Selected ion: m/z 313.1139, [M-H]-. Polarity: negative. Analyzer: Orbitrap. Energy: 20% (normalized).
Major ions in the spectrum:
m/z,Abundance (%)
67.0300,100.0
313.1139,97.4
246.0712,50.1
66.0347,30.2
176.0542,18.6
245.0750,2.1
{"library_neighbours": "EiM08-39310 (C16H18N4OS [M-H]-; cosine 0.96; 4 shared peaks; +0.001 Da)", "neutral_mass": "314.1201", "candidate_formulas": "C21H15FN2 (-2.4 ppm), C15H23ClN2OS (-2.5 ppm), C16H18N4OS (+3.3 ppm), C10H20F2N4O3S (-4.0 ppm), C12H18N4O6 (-4.6 ppm); 22 CHNOPSFCl formulas within 5 ppm", "formula": "C16H18N4OS", "precursor_ion": "C16H17N4OS-", "groups": "amide; thiophene; pyrazole", "smiles": "C(C(=O)NCCn1cccn1)C(c1ccsc1)n1cccc1"}
